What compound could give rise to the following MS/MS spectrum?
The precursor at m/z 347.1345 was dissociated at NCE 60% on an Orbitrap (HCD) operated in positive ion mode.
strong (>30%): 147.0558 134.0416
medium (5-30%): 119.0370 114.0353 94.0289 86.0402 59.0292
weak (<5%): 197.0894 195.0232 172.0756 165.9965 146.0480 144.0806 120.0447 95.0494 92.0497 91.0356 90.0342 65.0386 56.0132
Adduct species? [M+H]+
Assigned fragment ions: 147.0558 C8H7N2O+, 134.0416 C5H6F2NO+, 120.0447 C7H6NO+, 114.0353 C5H5FNO+, 94.0289 C5H4NO+, 86.0402 C4H5FN+, 59.0292 C3H4F+, 56.0132 C2H2NO+
The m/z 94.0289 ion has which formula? C5H4NO+
Loss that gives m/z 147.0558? C6H14F2N2OS
Deduce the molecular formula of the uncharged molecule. C14H20F2N4O2S
Identify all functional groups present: urea, benzene ring, pyrrolidine
Write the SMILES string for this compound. CN=S(=O)(c1ccc(NC(=O)N2CCC(F)(F)C2)cc1)N(C)C
